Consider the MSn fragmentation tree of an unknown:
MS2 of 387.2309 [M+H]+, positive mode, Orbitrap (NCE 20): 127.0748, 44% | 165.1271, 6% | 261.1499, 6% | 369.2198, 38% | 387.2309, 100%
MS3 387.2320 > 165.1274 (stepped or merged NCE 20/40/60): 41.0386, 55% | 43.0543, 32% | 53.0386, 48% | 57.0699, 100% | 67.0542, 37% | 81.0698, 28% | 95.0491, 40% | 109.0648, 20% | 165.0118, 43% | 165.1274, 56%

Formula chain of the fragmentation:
C19H35N2O4S+ -(C8H18N2O3S)-> C11H17O+
Q: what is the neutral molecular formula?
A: C19H34N2O4S
Q: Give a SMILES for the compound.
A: CC(C)(C)CCC1(O)CC(C(=O)N2CCOC3(CCS(=N)(=O)CC3)C2)C1
